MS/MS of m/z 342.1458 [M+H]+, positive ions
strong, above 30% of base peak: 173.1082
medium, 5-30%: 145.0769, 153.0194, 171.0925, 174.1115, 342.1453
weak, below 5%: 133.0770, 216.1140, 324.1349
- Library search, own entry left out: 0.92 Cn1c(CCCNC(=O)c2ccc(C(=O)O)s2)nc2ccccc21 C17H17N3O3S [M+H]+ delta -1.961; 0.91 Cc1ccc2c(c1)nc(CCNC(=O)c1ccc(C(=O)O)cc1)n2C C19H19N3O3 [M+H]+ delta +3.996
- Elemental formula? C18H19N3O4
- What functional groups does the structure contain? ester; amide; methoxy; benzene ring; furan; imidazole
- Molecular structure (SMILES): COC(=O)c1coc(C(=O)NCCCc2nc3ccccc3n2C)c1
- Give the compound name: methyl 5-{[3-(1-methyl-1H-1,3-benzodiazol-2-yl)propyl]carbamoyl}furan-3-carboxylate
- Instrument: Bruker timsTOF Pro 2
- Which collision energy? 40 eV
- Collision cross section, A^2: 185.8
